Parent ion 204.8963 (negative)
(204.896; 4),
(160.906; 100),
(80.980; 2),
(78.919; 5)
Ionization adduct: [M-H]-
So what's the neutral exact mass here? 205.9037
Molecular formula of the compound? C5H3BrO2S
Molecular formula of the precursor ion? C5H2BrO2S-
Which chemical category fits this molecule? Thiophene carboxylic acids and derivatives
Which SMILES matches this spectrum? s1c(Br)ccc1C(=O)O
Compound: 5-Bromothiophene-2-carboxylic acid
Instrument: Orbitrap ID-X
Which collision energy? 15% (normalized)
